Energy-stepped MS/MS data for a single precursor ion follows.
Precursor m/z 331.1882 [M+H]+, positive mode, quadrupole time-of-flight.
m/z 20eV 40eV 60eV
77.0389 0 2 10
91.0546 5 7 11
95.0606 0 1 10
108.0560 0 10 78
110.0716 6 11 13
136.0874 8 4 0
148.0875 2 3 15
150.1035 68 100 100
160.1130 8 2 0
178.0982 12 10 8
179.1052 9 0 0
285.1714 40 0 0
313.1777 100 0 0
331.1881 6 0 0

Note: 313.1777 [C16H21N6O+] is the top peak at low CE, replaced by 150.1035 [C8H12N3+] once the energy is high.
{"fragments": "313.1777 C16H21N6O+; 178.0982 C9H12N3O+; 150.1035 C8H12N3+; 148.0875 C8H10N3+; 110.0716 C5H8N3+; 108.0560 C5H6N3+", "formula": "C16H22N6O2", "smiles": "Cn1cc(N2CCCC(n3cc(CC(O)C4CC4)nn3)C2=O)cn1", "name": "3-[4-(2-cyclopropyl-2-hydroxyethyl)-1H-1,2,3-triazol-1-yl]-1-(1-methyl-1H-pyrazol-4-yl)piperidin-2-one"}
